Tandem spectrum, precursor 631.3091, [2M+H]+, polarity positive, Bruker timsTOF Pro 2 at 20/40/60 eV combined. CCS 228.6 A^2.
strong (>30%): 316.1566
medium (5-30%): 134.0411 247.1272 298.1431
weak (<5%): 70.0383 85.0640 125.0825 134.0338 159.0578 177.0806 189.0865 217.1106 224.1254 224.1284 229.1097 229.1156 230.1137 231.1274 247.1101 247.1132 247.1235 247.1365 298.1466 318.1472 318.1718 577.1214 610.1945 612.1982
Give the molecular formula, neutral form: C16H18FN5O. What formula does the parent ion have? C32H37F2N10O2+. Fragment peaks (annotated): 316.1566 C16H19FN5O+; 177.0806 C10H10FN2+; 70.0383 C2H4N3+. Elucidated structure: N#Cc1ccc(CN2CCCC(O)(Cn3ccnn3)C2)cc1F.
